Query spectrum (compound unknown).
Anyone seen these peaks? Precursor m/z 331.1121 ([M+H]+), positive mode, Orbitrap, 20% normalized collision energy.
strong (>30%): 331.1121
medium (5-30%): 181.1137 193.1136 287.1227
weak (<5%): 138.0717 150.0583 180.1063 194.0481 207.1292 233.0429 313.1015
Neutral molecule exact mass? 330.1050
Key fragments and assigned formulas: 287.1227 C13H20FN2O2S+, 193.1136 C11H14FN2+, 181.1137 C10H14FN2+
Top-ranked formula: C14H19FN2O4S
RDBE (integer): 6
What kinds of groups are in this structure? carboxylic acid, tertiary amine, aniline nitrogen, benzene ring, piperazine, aryl fluoride
Translate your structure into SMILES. O=C(O)CS(=O)(=O)CCN1CCN(c2ccc(F)cc2)CC1
